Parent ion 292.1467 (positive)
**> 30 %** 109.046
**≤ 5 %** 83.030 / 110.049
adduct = [M+H]+
candidate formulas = C14H23ClFNO2 (-2.4 ppm), C7H20ClF2N7O (+2.9 ppm), C15H18FN3O2 (+3.8 ppm), C10H18F5N3O (+8.3 ppm); 21 CHNOPSFCl formulas within 10 ppm
formula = C15H18FN3O2
precursor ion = C15H19FN3O2+
fragments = 109.046 C7H6F+
diagnostic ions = 109.046 = fluorobenzyl
smiles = Cc1noc(CNC(=O)C(C)CCc2ccccc2F)n1
instrument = Bruker timsTOF Pro 2
collision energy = 40 eV
